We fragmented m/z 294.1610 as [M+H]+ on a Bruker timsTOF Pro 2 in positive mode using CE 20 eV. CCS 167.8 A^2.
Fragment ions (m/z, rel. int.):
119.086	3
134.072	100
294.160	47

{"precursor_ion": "C18H20N3O+", "fragments": "134.072 C7H8N3+, 119.086 C9H11+", "formula": "C18H19N3O", "groups": "amide; benzene ring; imidazole", "smiles": "Cc1ccc(CCC(=O)Nc2nc3ccccc3[nH]2)c(C)c1"}
